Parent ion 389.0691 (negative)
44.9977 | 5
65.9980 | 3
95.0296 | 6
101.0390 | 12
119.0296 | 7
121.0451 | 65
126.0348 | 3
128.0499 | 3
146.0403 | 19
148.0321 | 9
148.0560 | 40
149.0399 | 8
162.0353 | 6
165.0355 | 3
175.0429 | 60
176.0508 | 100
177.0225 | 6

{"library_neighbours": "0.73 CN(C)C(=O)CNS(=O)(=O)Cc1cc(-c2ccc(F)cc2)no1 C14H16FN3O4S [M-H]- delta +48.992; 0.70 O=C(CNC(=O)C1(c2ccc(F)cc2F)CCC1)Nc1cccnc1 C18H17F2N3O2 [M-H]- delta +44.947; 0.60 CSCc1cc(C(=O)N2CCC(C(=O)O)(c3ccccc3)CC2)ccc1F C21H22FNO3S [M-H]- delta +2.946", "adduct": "[M+HCOO]-", "formula": "C18H14ClFN2O2", "rdbe": "12", "smiles": "Cc1c(Cl)cccc1NC(=O)Cc1cc(-c2ccc(F)cc2)on1", "instrument": "Orbitrap ID-X", "collision_energy": "NCE 60"}
